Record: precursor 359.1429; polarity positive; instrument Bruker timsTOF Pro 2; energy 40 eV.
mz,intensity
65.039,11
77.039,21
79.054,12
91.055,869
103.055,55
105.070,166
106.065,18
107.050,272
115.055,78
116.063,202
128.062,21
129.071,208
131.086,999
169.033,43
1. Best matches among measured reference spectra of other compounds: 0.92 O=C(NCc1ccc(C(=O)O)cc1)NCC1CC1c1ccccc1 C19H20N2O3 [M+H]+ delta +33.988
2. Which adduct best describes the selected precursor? [M+H]+
3. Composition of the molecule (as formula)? C19H22N2O3S
4. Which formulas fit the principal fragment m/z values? 131.086 C10H11+, 129.071 C10H9+, 116.063 C9H8+, 105.070 C8H9+, 91.055 C7H7+
5. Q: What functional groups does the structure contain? sulfone, urea, benzene ring
6. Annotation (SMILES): CS(=O)(=O)c1ccc(CNC(=O)NC2CC(c3ccccc3)C2)cc1
7. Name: 1-[(4-methanesulfonylphenyl)methyl]-3-(3-phenylcyclobutyl)urea
